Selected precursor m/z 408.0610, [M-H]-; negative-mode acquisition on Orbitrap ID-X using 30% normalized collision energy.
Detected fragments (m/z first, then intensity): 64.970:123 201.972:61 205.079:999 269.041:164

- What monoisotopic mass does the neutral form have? 409.0685
- Molecular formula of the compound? C18H20ClN3O2S2
- What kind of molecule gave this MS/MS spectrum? Benzenoids > Benzene and substituted derivatives > Halobenzenes
- What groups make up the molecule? sulfonamide, benzene ring, thiophene, pyrazole, aryl chloride
- Compound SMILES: Cc1[nH]nc(-c2c(C)sc(C)c2S(=O)(=O)NCc2ccc(Cl)cc2)c1C
- Identified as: N-[(4-CHLOROPHENYL)METHYL]-4-(3,4-DIMETHYL-1H-PYRAZOL-5-YL)-2,5-DIMETHYLTHIOPHENE-3-SULFONAMIDE
